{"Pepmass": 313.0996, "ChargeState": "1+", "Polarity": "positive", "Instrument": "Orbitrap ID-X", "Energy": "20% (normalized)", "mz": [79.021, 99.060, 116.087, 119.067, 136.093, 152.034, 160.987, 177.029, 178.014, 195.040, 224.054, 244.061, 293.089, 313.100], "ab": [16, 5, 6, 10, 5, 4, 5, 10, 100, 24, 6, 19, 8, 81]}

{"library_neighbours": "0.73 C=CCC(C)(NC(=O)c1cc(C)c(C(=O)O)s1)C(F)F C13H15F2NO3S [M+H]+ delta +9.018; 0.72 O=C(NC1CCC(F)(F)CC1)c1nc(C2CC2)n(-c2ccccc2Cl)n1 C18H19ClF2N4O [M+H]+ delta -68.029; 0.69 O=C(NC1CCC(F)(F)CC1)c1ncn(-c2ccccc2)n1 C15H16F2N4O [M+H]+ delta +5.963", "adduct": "[M+H]+", "neutral_mass": "312.0922", "formula": "C14H14F2N2O4", "fragments": "244.061 C13H10NO4+; 195.040 C8H7N2O4+; 178.014 C8H4NO4+; 177.029 C8H5N2O3+; 119.067 C6H9F2+", "smiles": "C=CCC(C)(NC(=O)c1cc2occ(C(=O)O)c2[nH]1)C(F)F", "name": "5-[(1,1-difluoro-2-methylpent-4-en-2-yl)carbamoyl]-4H-furo[3,2-b]pyrrole-3-carboxylic acid"}
